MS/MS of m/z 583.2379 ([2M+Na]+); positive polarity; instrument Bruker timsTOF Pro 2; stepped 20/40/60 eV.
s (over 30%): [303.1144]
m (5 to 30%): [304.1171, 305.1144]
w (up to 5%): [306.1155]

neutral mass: 280.1245
formula: C14H20N2O2S
precursor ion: C28H40N4NaO4S2+
rdbe: 6
